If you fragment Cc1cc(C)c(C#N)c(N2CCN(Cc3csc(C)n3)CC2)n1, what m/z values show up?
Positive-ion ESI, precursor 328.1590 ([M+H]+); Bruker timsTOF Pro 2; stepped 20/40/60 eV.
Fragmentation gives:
328.159=100%,
174.103=84%,
112.022=79%,
70.995=33%,
215.129=9%,
148.087=6%,
200.118=4%,
131.061=4%,
285.117=4%,
155.064=4%,
147.091=3%,
172.088=3%,
173.097=3%,
186.103=2%,
133.076=2%
CCS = 184.4
